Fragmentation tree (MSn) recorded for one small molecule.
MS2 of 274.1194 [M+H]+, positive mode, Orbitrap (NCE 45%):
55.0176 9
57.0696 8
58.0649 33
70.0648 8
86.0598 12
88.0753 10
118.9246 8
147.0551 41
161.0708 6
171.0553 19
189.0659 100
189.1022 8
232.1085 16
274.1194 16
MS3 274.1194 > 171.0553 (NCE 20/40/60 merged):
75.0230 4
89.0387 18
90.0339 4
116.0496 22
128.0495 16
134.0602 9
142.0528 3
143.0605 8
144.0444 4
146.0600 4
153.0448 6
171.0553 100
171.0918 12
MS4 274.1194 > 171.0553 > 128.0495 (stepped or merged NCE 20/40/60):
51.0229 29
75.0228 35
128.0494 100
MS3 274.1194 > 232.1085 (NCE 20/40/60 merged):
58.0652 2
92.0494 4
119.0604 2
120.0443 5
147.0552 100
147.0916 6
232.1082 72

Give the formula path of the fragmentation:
C14H16N3O3+ -(C4H9NO2)-> C10H7N2O+ -(CHNO)-> C9H6N+
C14H16N3O3+ -(C2H2O)-> C12H14N3O2+
formula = C14H15N3O3
smiles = c1cc2c(cc1N1C(=O)C(C)N(C)C1=O)NC(=O)CC2
